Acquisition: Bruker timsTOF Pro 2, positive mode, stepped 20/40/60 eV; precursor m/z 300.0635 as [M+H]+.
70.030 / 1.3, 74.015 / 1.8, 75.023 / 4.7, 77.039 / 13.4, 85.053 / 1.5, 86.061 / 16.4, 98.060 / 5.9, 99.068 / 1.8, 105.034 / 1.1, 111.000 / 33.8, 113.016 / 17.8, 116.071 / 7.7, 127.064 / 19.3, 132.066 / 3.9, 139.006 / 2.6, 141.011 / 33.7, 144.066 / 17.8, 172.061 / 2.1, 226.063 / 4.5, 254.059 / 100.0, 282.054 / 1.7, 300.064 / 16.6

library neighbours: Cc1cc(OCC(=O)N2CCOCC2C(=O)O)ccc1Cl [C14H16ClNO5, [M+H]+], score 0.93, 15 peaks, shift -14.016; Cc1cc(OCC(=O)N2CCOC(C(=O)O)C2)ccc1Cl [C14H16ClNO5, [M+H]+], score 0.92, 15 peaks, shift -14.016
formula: C13H14ClNO5
fragments: 254.059 C12H13ClNO3+; 141.011 C7H6ClO+; 111.000 C6H4Cl+
diagnostic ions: 77.039 = phenyl
rdbe: 7
smiles: C(Oc1ccccc1Cl)C(=O)N1CCOCC1C(=O)O
